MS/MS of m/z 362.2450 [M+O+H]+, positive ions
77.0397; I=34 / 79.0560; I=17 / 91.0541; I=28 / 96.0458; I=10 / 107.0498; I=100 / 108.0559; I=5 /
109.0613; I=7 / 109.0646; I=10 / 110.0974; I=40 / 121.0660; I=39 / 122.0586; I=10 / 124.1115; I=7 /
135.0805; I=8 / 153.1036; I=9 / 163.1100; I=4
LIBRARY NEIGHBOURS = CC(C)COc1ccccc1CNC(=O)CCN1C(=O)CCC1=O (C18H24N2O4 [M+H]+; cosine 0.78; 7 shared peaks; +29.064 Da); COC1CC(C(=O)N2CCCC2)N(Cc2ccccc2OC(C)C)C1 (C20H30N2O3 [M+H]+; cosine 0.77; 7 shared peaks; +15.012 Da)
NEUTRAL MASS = 345.2416
CANDIDATE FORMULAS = C20H31N3O2 (+3.4 ppm), C10H29F2N9O2 (+4.6 ppm), C17H32F5N (-7.8 ppm); 13 CHNOPSFCl formulas within 10 ppm
FORMULA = C20H31N3O2
FRAGMENTS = 121.0660 C8H9O+; 110.0974 C7H12N+; 107.0498 C7H7O+; 91.0541 C7H7+; 77.0397 C6H5+
RDBE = 7
SMILES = CC(C)COc1ccccc1CNC(=O)N1CCC(N2CCCC2)C1
INSTRUMENT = Bruker timsTOF Pro 2
COLLISION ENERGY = 60 eV
CCS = 190.2
